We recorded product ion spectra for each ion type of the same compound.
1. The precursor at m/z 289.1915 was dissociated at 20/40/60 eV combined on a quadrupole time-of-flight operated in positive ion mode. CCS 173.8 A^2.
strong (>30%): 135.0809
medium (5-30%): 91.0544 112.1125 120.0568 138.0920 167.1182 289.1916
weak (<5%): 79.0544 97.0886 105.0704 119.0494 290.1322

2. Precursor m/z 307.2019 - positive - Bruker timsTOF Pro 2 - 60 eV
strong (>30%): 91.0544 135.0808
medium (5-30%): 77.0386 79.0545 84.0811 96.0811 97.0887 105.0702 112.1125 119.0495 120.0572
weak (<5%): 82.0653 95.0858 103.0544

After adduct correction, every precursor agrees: 306.1948 from 289.1915 as [M+H-H2O]+; 306.1946 from 307.2019 as [M+H]+.
- Elemental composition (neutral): C17H26N2O3
- Which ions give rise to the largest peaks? from the [M+H-H2O]+ precursor, 138.0920 C8H12NO+; 135.0809 C9H11O+; 120.0568 C8H8O+; 112.1125 C7H14N+; 91.0544 C7H7+
- In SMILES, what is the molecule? COc1ccc(CNC(=O)N2CCCC2C(C)(C)O)cc1C
- Chemical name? 2-(2-hydroxypropan-2-yl)-N-[(4-methoxy-3-methylphenyl)methyl]pyrrolidine-1-carboxamide
